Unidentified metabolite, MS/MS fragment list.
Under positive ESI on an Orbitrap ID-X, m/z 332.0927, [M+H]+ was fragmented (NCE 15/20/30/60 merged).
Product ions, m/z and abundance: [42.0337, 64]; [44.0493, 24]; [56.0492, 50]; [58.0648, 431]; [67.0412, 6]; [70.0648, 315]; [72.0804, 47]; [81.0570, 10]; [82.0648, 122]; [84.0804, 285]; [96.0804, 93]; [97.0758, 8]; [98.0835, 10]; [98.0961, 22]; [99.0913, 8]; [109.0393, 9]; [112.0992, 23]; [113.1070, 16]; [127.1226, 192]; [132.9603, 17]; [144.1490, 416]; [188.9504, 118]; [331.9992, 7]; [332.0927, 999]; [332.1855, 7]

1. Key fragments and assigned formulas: 144.1490 C7H18N3+, 70.0648 C4H8N+, 58.0648 C3H8N+
2. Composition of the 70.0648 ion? C4H8N+
3. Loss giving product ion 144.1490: C7H2Cl2O2
4. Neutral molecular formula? C14H19Cl2N3O2
5. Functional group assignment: amide; phenol; tertiary amine; benzene ring; piperazine; aryl chloride
6. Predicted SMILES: CN1CCN(C)C(CNC(=O)c2c(O)cc(Cl)cc2Cl)C1
